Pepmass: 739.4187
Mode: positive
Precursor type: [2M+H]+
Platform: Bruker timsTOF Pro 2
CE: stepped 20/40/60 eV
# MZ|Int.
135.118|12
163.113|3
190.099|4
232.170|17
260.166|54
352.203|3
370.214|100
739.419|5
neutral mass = 369.2052
precursor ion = C42H55N6O6+
fragments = 370.214 C21H28N3O3+, 260.166 C16H22NO2+, 232.170 C15H22NO+, 190.099 C10H12N3O+, 135.118 C10H15+
formula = C21H27N3O3
rdbe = 10
groups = amide, pyridine, pyrrolidine
smiles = C12CC3CC(C1)CC(C(=O)N1CCCC1C(=O)Nc1cnccc1O)(C3)C2
